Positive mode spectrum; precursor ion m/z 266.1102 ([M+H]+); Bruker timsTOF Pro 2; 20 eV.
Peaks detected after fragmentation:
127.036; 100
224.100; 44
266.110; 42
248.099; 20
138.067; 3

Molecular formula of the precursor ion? C13H14F2N3O+. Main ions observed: 248.099 C13H12F2N3+, 224.100 C11H12F2N3+, 127.036 C7H5F2+. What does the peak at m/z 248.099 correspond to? C13H12F2N3+. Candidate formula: C13H13F2N3O. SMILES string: CC(=O)Nc1c(C)cnn1Cc1cc(F)ccc1F. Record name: N-{1-[(2,5-difluorophenyl)methyl]-4-methyl-1H-pyrazol-5-yl}acetamide.
